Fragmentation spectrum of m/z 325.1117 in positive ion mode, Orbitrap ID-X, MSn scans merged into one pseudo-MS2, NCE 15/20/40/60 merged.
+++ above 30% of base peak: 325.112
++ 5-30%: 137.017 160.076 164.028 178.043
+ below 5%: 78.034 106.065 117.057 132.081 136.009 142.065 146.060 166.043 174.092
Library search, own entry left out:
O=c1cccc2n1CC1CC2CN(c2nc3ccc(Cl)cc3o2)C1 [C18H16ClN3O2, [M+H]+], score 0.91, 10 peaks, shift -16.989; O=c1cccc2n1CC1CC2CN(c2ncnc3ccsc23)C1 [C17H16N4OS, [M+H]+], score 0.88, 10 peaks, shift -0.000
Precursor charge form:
[M+H]+
MONOISOTOPIC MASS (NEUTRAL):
324.1045
Molecular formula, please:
C17H16N4OS
Major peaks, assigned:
178.043 C8H8N3S+; 164.028 C7H6N3S+; 160.076 C10H10NO+; 137.017 C6H5N2S+
Compound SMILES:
n12c(cccc1=O)C1CC(CN(c3nc4cnccc4s3)C1)C2
